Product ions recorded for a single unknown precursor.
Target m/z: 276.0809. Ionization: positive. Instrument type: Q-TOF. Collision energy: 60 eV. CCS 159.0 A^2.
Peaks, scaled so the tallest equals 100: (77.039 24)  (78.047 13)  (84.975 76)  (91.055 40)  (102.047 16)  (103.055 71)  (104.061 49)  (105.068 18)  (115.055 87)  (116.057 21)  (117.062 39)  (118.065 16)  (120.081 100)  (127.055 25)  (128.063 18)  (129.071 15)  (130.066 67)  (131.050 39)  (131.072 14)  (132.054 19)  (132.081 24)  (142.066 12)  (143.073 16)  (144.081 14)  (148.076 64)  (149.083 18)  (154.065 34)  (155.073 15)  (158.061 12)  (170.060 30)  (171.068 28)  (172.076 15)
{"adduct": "[M+H]+", "formula": "C13H13N3O2S", "smiles": "COc1ccc2c(c1NC(=O)c1csnn1)CCC2"}
